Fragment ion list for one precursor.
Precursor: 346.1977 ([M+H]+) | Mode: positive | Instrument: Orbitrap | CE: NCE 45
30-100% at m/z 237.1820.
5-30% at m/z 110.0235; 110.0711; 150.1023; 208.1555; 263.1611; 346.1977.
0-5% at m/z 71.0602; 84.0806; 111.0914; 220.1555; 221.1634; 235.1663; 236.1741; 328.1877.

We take [M+H]+, so the intact neutral weighs 346.1977 - 1.0073 = 345.1904 Da.
Within 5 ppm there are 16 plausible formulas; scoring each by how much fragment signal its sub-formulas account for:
C16H31N3OS2 -1.2 ppm, 90%
C15H27N3O6 +1.3 ppm, 91%
C16H23N7O2 -2.6 ppm, 100%
C18H26F3NO2 -3.3 ppm, 73%
C14H22F3N7 +4.5 ppm, 95%
Peak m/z 110.0235 is consistent with C5H4NO2+, a subformula of C16H23N7O2 but not of C14H22F3N7.
C16H23N7O2 is favoured by the fragmentation data (-2.6 ppm; RDBE 9).
Which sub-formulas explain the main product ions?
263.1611 C12H19N6O+, loss of C4H5NO
237.1820 C11H21N6+, loss of C5H3NO2
235.1663 C11H19N6+, loss of C5H5NO2
208.1555 C10H18N5+, loss of C6H6N2O2
110.0235 C5H4NO2+, loss of C11H20N6
84.0806 C5H10N+, loss of C11H14N6O2; tetrahydropyridinium (piperidine type)
The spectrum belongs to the C16H23N7O2 compound Cc1oncc1C(=O)NCc1nc(N(C)C)nc(N2CCCCC2)n1.
